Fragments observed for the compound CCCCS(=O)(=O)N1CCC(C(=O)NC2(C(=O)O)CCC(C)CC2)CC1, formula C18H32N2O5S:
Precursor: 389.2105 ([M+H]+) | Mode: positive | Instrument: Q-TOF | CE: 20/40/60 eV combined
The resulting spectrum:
30-100%	112.1126	204.1060	343.2060
5-30%	84.0812	95.0860	150.0590	232.1009	345.2032	371.1998
0-5%	82.0656	148.0429	158.1179
